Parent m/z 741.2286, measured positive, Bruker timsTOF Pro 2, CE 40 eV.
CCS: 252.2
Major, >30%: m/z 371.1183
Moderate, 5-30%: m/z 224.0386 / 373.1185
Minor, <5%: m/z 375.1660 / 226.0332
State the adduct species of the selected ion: [2M+H]+
What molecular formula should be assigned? C18H18N4O3S
Groups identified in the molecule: amide; aniline nitrogen; sulfonamide; benzene ring; imidazole
Annotation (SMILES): O=C(NCc1nc2ccccc2[nH]1)c1ccc(N2CCCS2(=O)=O)cc1
